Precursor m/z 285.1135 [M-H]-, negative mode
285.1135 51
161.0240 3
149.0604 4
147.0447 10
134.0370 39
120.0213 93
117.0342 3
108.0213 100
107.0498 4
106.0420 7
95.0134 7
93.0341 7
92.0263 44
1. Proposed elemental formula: C17H18O4
2. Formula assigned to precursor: C17H17O4-
3. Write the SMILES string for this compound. COc1cccc(OC)c1CCC(=O)c1ccc(O)cc1
4. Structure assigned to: Cochinchinenin A
5. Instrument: Orbitrap ID-X
6. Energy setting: NCE 45%
